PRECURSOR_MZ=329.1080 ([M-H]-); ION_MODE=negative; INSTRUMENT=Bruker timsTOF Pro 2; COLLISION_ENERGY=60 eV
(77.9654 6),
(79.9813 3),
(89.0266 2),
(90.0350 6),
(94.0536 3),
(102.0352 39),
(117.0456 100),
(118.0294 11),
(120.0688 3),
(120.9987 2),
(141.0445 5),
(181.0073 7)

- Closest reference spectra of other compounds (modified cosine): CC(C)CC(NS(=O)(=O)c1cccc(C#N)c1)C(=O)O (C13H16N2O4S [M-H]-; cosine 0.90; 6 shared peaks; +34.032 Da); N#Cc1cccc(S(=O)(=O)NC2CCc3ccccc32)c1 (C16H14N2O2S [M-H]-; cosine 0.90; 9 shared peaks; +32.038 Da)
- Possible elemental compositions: C17H24Cl2O2 (-0.2 ppm), C16H18N4O2S (+0.7 ppm), C16H15FN4O3 (+7.4 ppm); 64 CHNOPSFCl formulas within 10 ppm
- What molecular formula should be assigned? C16H18N4O2S
- Annotate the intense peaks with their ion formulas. 181.0073 C7H5N2O2S-; 117.0456 C7H5N2-; 102.0352 C7H4N-; 94.0536 C5H6N2-; 90.0350 C6H4N-; 77.9654 NO2S-
- Give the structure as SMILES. Cc1cc(C2CCCCN2S(=O)(=O)c2cccc(C#N)c2)[nH]n1
